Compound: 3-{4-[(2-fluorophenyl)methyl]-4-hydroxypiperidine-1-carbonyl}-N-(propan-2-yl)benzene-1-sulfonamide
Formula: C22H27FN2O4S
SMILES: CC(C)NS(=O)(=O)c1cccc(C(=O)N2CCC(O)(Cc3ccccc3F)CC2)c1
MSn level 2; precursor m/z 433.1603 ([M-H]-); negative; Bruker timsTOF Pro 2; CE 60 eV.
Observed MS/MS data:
peak_mz: 109.0468,198.0604,241.0637,118.0650,122.0278,131.0377,141.0001,120.0108,241.0739
Height: 999,390,220,112,80,60,58,36,31
label: C7H6F-,-,-,C8H8N-,C3H8NO2S-,C8H5NO-,-,-,-
